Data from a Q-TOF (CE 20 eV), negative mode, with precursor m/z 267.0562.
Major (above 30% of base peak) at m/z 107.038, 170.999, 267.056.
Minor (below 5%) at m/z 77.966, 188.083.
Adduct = [M-H]-
Candidate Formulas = C11H18Cl2O3 (+0.7 ppm), C10H12N4O3S (+1.7 ppm), C8H17N2O4PS (-4.4 ppm), C7H11ClF2N6O (-6.0 ppm); 33 CHNOPSFCl formulas within 10 ppm
Formula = C10H12N4O3S
Rdbe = 7
Smiles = Cn1ncnc1COc1ccc(S(N)(=O)=O)cc1
